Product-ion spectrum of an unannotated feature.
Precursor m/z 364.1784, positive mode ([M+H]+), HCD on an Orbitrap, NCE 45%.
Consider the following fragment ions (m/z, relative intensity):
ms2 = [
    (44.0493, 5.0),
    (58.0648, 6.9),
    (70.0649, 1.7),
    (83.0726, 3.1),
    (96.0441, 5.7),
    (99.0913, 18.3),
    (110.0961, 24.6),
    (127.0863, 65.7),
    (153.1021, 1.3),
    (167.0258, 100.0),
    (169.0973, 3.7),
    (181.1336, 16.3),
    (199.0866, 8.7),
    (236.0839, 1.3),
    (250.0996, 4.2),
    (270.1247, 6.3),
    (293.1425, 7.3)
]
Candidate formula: C19H26ClN3O2
Elucidated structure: Cc1cc(Cl)c(C(=O)NC2CCN(C3CCN(C)C3=O)CC2)cc1C
Record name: 2-chloro-4,5-dimethyl-N-[1-(1-methyl-2-oxopyrrolidin-3-yl)piperidin-4-yl]benzamide
